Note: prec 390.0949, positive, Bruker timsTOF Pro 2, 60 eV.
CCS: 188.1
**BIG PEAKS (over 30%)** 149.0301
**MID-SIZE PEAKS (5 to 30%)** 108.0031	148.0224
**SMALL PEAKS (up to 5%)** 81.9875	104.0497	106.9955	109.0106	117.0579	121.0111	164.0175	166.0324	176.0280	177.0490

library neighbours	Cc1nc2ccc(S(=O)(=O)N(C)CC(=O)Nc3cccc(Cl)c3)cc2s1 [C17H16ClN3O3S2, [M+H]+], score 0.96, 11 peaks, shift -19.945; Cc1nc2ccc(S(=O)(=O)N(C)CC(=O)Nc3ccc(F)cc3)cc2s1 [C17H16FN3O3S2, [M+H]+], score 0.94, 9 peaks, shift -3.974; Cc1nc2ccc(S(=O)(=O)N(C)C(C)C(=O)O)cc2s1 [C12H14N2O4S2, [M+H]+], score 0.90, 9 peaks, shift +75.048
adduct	[M+H]+
candidate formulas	C13H22F2NO6PS (+0.7 ppm), C16H13F2N7OS (+1.5 ppm), C18H19N3O3S2 (+2.2 ppm), C15H21ClFN5S2 (-8.9 ppm); 159 CHNOPSFCl formulas within 10 ppm
formula	C18H19N3O3S2
smiles	c1(C)nc2ccc(S(=O)(=O)N(C)CC(=O)Nc3ccc(C)cc3)cc2s1
